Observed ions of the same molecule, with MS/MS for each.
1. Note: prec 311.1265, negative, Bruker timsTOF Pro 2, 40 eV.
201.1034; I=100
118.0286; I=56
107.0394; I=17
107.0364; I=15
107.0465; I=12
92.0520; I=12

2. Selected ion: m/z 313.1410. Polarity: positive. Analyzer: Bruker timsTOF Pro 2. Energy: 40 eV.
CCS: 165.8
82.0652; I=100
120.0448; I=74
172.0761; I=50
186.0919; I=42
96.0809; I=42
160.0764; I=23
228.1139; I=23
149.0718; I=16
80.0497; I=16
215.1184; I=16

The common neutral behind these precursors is 312.1338 from 311.1265 as [M-H]-; 312.1337 from 313.1410 as [M+H]+.
{"formula": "C15H16N6O2", "fragments": "from the [M+H]+ precursor, 186.0919 C12H12NO+, 172.0761 C11H10NO+, 120.0448 C7H6NO+, 96.0809 C6H10N+, 82.0652 C5H8N+", "smiles": "O=C(Cn1cnnn1)N1CCC(c2nc3ccccc3o2)CC1"}
